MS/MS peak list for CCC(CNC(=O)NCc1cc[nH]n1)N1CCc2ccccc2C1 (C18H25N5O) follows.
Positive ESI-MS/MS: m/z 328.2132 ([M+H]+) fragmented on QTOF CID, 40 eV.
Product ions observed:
1) 72.081   0.11
2) 81.045   1.00
3) 98.072   0.33
4) 99.056   0.06
5) 105.071   0.04
6) 115.088   0.03
7) 117.071   0.05
8) 119.086   0.08
9) 123.092   0.03
10) 124.051   0.10
11) 127.087   0.46
12) 134.097   0.23
13) 146.098   0.11
14) 188.144   0.17
15) 195.125   0.25
16) 231.150   0.33
Ion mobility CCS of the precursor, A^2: 181.1
